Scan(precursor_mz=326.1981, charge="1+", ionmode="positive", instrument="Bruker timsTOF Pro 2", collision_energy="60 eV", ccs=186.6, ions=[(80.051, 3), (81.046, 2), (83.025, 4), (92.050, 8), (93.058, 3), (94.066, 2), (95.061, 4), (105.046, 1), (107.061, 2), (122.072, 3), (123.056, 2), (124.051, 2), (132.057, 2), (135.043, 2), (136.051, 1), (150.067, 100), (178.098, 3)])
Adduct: [M+H]+
Formula: C18H23N5O
Groups: urea, pyridine, pyrazole
Smiles: Cn1nc(C2CCC2)cc1NC(=O)N(Cc1cccnc1)C1CC1
Name: 3-(3-cyclobutyl-1-methyl-1H-pyrazol-5-yl)-1-cyclopropyl-1-[(pyridin-3-yl)methyl]urea
